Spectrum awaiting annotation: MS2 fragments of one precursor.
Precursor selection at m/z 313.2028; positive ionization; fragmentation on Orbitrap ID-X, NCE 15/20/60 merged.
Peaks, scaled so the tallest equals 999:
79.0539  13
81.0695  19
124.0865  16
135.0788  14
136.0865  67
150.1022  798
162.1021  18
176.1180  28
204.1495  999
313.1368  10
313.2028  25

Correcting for [M+H]+, the parent compound comes out at 313.2028 - 1.0073 = 312.1955 Da.
Candidates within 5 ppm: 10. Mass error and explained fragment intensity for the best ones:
C18H24N4O +1.6 ppm, 100%
C15H25FN4O2 -2.0 ppm, 100%
C8H22F2N10O +2.9 ppm, 55%
Fragment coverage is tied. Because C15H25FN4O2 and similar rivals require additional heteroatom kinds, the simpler C18H24N4O is chosen (+1.6 ppm; RDBE 9).
Diagnostic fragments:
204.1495 C12H18N3+, loss of C6H7NO
150.1022 C8H12N3+, loss of C10H13NO
136.0865 C7H10N3+, loss of C11H15NO
Result: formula C18H24N4O, SMILES CCc1cnc(N2CCCC(COc3ccnc(C)c3)C2)nc1
